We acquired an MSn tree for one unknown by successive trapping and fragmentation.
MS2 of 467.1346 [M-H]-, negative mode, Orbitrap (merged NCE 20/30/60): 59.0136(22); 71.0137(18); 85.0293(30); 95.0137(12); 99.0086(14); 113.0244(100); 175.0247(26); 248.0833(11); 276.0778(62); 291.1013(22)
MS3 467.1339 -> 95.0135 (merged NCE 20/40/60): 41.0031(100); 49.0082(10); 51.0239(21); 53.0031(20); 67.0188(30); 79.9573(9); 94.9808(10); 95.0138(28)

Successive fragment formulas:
C25H23O9- -(C20H20O7)-> C5H3O2-
Formula:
C25H24O9
Identify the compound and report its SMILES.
COc1c(-c2ccccc2)cc(OC2OC(C(=O)O)C(O)C(O)C2O)c(-c2ccccc2)c1O
So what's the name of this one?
Echoside B
